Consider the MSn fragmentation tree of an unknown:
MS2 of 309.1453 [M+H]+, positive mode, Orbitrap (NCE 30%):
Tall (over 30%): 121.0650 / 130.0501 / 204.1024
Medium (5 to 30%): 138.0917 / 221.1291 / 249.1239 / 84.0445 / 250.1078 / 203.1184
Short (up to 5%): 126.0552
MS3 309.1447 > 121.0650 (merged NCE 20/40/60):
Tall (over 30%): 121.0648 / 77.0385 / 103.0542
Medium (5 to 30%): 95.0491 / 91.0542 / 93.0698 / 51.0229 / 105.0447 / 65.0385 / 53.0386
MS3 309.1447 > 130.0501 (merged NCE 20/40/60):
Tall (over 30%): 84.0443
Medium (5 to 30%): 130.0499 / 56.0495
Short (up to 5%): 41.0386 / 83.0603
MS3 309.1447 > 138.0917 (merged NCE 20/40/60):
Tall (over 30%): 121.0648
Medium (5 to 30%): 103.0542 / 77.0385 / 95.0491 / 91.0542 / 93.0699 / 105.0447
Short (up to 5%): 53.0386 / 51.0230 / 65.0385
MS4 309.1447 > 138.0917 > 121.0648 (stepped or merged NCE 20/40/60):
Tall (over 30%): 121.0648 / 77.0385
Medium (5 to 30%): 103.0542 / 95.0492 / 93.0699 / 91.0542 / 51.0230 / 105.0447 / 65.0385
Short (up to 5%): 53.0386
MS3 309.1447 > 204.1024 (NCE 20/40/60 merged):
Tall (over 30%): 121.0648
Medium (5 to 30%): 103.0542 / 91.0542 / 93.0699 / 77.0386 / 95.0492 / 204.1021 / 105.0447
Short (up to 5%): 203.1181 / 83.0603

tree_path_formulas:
C15H21N2O5+ -(C7H12N2O4)-> C8H9O+
C15H21N2O5+ -(C10H13NO2)-> C5H8NO3+
C15H21N2O5+ -(C7H9NO4)-> C8H12NO+ -(H3N)-> C8H9O+
C15H21N2O5+ -(C3H7NO3)-> C12H14NO2+
formula	C15H20N2O5
smiles	CC(=O)NC(CCC(=O)O)C(=O)NCCc1ccc(O)cc1
